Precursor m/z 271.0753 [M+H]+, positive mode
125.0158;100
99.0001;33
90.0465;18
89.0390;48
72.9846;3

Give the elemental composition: C14H11ClN4. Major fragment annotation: 125.0158 C7H6Cl+, 90.0465 C7H6+, 89.0390 C7H5+. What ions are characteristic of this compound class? 125.0158 = chlorobenzyl. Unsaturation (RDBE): 11. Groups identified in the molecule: benzene ring; pyridine; aryl chloride. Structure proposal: Clc1cccc(CNc2ccc3nccnc3n2)c1. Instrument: Bruker timsTOF Pro 2. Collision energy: 60 eV. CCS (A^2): 159.0.
